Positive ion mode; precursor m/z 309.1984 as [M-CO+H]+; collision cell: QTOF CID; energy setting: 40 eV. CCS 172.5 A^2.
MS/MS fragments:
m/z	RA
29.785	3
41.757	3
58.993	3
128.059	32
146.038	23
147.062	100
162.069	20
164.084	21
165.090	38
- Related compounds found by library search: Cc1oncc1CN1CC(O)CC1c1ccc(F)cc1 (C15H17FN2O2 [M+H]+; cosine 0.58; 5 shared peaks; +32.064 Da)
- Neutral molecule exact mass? 336.1849
- Possible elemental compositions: C13H29ClN6S (-0.8 ppm), C18H25FN2O3 (+3.3 ppm), C14H24N8S (+4.7 ppm), C12H26FN6O2P (+6.4 ppm), C15H29FN2O3S (-6.7 ppm); 33 CHNOPSFCl formulas within 10 ppm
- Chemical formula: C18H25FN2O3
- Main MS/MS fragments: 165.090 C10H13O2+; 147.062 C10H8F+; 128.059 C5H8N2O2+
- rdbe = 7
- SMILES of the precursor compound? C1(c2ccc(OC)c(F)c2)CCN(C(=O)C2(CN)CCOCC2)C1
